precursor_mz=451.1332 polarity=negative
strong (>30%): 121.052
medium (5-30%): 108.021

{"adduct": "[M+HCOO]-", "formula": "C23H22N2O3S", "instrument": "Orbitrap ID-X", "collision_energy": "60% (normalized)"}
